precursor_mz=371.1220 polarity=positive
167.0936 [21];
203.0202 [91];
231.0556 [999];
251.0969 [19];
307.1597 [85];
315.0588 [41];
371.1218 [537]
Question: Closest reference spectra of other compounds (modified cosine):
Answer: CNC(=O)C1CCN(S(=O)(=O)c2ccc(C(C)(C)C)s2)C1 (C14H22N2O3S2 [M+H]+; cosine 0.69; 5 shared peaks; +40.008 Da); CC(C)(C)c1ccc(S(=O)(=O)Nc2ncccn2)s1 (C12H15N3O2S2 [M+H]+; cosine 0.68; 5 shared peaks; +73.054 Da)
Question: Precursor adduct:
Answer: [M+H]+
Question: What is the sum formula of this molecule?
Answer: C15H22N4O3S2
Question: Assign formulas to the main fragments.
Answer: 315.0588 C11H15N4O3S2+
Question: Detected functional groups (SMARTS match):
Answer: sulfonamide, piperidine, thiophene
Question: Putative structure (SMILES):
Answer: CC(C)(C)c1ccc(S(=O)(=O)N2CCC(c3nc(=O)[nH][nH]3)CC2)s1
Question: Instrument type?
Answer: Bruker timsTOF Pro 2
Question: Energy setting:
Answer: 20 eV
Question: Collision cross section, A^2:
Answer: 190.9
